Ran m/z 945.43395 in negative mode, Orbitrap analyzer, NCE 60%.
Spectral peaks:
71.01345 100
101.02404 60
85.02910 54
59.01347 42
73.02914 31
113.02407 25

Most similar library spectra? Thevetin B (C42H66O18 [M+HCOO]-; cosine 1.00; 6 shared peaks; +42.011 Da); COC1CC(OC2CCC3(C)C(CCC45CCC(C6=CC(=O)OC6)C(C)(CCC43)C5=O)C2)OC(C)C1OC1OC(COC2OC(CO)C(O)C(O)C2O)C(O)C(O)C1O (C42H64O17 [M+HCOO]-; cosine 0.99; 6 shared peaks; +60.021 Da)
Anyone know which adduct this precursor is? [M+HCOO]-
Predicted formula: C44H68O19
Which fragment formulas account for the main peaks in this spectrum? 113.02407 C5H5O3-; 101.02404 C4H5O3-; 85.02910 C4H5O2-; 73.02914 C3H5O2-; 71.01345 C3H3O2-; 59.01347 C2H3O2-
Are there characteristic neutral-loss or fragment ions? 113.02407 = hexuronic-acid or hexose ring fragment, 59.01347 = acetate or sugar cross-ring ion
Degrees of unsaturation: 11
Which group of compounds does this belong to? Lipids and lipid-like molecules > Steroids and steroid derivatives > Steroid lactones
NP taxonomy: Terpenoids / Steroids / Cardenolides
Tentative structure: C1(OC2OC(COC3OC(CO)C(O)C(O)C3O)C(O)C(O)C2O)C(C)OC(OC2CCC3(C)C(CCC4C3CCC3(C)C(C5=CC(=O)OC5)C(OC(C)=O)CC43O)C2)CC1OC
Name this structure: challenge-055
